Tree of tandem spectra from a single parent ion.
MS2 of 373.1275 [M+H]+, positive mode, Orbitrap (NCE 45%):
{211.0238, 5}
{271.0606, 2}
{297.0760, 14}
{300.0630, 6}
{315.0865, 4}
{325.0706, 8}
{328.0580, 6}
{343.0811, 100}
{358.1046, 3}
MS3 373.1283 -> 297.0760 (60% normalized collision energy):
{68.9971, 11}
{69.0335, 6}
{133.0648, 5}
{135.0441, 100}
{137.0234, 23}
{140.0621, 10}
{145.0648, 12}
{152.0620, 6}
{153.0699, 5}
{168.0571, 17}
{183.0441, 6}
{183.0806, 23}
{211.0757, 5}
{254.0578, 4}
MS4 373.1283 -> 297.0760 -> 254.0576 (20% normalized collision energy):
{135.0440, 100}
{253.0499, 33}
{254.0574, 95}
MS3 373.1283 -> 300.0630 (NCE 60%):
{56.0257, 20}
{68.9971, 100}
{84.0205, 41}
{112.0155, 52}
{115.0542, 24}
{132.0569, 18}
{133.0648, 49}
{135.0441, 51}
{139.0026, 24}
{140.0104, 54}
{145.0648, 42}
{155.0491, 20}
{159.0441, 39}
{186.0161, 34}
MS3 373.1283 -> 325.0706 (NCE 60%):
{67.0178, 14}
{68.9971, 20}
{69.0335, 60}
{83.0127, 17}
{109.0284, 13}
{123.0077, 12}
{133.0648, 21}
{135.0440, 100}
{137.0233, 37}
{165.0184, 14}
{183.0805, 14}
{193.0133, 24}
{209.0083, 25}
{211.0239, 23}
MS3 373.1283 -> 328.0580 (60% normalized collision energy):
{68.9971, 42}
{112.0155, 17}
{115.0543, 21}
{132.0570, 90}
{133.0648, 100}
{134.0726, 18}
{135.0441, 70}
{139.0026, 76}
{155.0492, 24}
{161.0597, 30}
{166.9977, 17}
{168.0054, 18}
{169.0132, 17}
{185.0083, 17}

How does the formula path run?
C20H21O7+ -(C3H8O2)-> C17H13O5+ -(C2H3O)-> C15H10O4+
C20H21O7+ -(C2H8O)-> C18H13O6+
C20H21O7+ -(C3H9)-> C17H12O7+
formula	C20H20O7
np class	Shikimates and Phenylpropanoids; Flavonoids
smiles	COc1ccc(-c2cc(=O)c3c(OC)c(OC)c(OC)c(OC)c3o2)cc1
name	Tangeretin
